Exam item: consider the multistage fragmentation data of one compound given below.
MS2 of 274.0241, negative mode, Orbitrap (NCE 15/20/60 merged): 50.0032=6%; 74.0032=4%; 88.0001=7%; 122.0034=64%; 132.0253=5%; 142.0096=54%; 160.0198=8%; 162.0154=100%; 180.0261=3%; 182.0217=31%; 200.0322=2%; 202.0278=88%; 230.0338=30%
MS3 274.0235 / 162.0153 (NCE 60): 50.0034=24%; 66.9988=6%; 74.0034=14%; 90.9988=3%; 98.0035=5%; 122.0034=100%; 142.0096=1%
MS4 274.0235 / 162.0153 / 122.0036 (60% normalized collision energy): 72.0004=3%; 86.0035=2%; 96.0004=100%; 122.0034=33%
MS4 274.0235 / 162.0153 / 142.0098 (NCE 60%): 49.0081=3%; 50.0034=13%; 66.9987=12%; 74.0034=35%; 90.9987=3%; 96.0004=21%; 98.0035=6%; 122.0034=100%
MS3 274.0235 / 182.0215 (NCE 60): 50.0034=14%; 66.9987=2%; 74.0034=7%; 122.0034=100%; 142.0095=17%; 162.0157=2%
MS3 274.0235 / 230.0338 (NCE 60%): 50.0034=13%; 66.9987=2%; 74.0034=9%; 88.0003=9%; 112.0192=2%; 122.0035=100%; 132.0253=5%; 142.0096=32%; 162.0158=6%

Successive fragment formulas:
C10H4F4N3O2-, minus CO2 gives C9H4F4N3-
- Selected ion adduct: [M-H]-
- Composition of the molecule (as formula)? C10H5F4N3O2
- Structure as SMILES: c1(C(=O)O)nnn(-c2cccc(F)c2)c1C(F)(F)F
